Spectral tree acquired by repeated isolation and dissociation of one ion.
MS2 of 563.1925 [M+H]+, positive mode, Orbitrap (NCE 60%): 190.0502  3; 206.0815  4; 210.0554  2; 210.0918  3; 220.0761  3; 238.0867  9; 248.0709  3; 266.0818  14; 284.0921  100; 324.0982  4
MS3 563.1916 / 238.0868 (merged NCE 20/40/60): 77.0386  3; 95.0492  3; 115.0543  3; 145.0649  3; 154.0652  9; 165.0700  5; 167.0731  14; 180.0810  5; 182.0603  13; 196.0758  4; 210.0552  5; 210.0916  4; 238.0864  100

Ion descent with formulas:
C32H27N4O6+, minus C17H15N3O4 gives C15H12NO2+
What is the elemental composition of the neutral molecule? C32H26N4O6
Annotation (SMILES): COc1cc2nccc(Oc3ccc(NC(=O)c4cc5c(n(-c6ccccc6)c4=O)CCCC5=O)nc3)c2cc1OC
